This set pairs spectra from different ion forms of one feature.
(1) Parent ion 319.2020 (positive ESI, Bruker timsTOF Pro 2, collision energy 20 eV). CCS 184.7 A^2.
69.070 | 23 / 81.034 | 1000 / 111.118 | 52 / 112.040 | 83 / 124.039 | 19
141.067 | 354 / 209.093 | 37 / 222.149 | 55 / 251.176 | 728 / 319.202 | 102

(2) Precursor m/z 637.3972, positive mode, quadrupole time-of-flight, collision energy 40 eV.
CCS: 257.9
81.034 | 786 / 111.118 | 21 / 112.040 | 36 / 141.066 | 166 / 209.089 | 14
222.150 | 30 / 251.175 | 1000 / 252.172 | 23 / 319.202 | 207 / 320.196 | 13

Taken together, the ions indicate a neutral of 318.1947 from 319.2020 as [M+H]+; 318.1950 from 637.3972 as [2M+H]+.
- Which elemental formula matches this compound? C18H26N2O3
- Major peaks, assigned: from the [2M+H]+ precursor, 319.202 C18H27N2O3+, 251.175 C14H23N2O2+, 141.066 C6H9N2O2+, 112.040 C5H6NO2+, 81.034 C5H5O+
- 2D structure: O=C1CC(C(=O)NC2CCCCCCC2)CN1Cc1ccco1
